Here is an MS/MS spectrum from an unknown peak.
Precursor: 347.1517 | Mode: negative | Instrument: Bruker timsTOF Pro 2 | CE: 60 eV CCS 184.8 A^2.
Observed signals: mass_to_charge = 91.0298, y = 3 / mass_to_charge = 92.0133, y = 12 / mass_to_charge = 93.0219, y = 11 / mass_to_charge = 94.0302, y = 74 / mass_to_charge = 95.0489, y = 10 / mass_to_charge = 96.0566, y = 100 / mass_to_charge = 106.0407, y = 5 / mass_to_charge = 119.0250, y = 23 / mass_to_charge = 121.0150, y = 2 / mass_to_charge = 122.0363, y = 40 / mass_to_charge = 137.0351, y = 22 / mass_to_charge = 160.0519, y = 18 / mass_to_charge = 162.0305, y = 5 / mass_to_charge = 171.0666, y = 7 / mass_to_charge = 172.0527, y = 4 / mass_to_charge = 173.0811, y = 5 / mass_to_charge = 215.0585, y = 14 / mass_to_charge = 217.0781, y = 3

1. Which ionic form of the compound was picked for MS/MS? [M-H]-
2. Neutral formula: C20H20N4O2
3. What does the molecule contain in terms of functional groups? amide, phenol, benzene ring, pyridine, pyrazole
4. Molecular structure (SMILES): O=C(Nc1c(C)cnn1C1CCCc2ccccc21)c1cccnc1O
